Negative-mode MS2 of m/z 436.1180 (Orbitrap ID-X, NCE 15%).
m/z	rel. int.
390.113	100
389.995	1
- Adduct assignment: [M+HCOO]-
- Identify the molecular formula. C18H21N3O5S
- 2D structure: Cn1cc(S(=O)(=O)N2CCCCC2)cc1C(=O)Nc1ccc2c(c1)OCO2
